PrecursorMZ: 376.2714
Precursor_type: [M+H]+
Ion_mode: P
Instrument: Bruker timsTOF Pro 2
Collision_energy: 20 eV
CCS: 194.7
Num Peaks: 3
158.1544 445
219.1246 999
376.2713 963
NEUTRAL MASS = 375.2634
CANDIDATE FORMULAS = C20H33N5O2 (+1.9 ppm), C17H37N5O2S (-7.1 ppm), C18H32F3N5 (+8.4 ppm), C17H34F5N3 (-8.4 ppm); 14 CHNOPSFCl formulas within 10 ppm
FORMULA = C20H33N5O2
FRAGMENTS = 219.1246 C11H15N4O+; 158.1544 C9H20NO+
SMILES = Cc1cc(CNC(=O)N2CCCC(CO)(C(C)C)C2)nc(N2CCCC2)n1
